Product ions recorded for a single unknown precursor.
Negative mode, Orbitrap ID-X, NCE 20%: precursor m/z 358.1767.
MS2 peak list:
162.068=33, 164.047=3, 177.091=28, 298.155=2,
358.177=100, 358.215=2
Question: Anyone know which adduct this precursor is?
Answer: [M-H]-
Question: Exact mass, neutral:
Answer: 359.1845
Question: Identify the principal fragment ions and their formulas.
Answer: 177.091 C11H13O2-; 162.068 C8H8N3O-
Question: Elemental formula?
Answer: C19H25N3O4
Question: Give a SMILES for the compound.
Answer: O=C(O)CC1c2cc(OC)c(OC)cc2CCN1Cc1cn(C)nc1C
